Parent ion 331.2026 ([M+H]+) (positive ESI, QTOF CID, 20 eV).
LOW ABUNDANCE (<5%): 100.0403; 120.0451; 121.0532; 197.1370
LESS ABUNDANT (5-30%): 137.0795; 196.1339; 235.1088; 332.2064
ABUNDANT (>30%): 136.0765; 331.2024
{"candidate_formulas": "C18H31ClO3 (-2.6 ppm), C19H26N2O3 (+3.0 ppm), C15H30F3O2P (+5.4 ppm), C13H27N6O2P (+6.1 ppm); 25 CHNOPSFCl formulas within 10 ppm", "formula": "C19H26N2O3", "fragments": "235.1088 C12H15N2O3+; 196.1339 C11H18NO2+; 136.0765 C8H10NO+", "smiles": "COc1ccccc1N1CC(C(=O)NC2CCC(C)CC2)CC1=O", "name": "1-(2-methoxyphenyl)-N-(4-methylcyclohexyl)-5-oxopyrrolidine-3-carboxamide"}
